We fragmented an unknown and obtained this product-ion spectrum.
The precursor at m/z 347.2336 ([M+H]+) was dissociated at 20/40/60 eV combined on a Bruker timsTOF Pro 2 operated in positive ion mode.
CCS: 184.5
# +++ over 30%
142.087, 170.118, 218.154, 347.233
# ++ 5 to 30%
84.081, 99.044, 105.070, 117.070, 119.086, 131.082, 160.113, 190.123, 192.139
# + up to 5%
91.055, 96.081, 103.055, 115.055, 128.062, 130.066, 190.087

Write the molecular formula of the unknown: C20H30N2O3. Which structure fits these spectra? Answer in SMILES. C1(c2ccccc2C)CN(CCCN2CCC(C(=O)O)CC2)CCO1.
